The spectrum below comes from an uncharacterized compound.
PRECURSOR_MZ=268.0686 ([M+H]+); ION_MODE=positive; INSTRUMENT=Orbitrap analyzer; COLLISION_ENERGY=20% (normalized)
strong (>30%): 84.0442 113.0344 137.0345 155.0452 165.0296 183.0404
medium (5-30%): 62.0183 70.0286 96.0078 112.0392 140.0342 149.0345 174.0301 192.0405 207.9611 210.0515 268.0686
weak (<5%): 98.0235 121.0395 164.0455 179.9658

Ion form [M+H]+; neutral M computed as 268.0686 - 1.0073 = 267.0613.
5 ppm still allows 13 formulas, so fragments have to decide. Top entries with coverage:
C8H15FN3O2PS +2.5 ppm, 81%
C7H14N3O6P -2.6 ppm, 52%
C9H9N5O5 +3.6 ppm, 96%
C7H11F2N5O2S +4.4 ppm, 94%
Equal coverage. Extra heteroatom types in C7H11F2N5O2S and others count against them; C9H9N5O5 stands (+3.6 ppm, RDBE 8).
Which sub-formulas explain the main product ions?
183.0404 C7H7N2O4+, loss of C2H3N3O
165.0296 C7H5N2O3+, loss of C2H5N3O2
155.0452 C6H7N2O3+, loss of C3H3N3O2
137.0345 C6H5N2O2+, loss of C3H5N3O3
113.0344 C4H5N2O2+, loss of C5H5N3O3
Interpreted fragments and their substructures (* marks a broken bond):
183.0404 *OC1C(C(*)O)Oc2nc(=O)ccn21
165.0296 *C(O)C1Oc2nc(=O)ccn2C1*
155.0452 *OC1C(*)Oc2nc(=O)ccn21
137.0345 *C1Oc2nc(=O)ccn2C1*
Spectrum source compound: [N-]=[N+]=NC1(CO)OC2C(Oc3nc(=O)ccn32)C1O, C9H9N5O5.
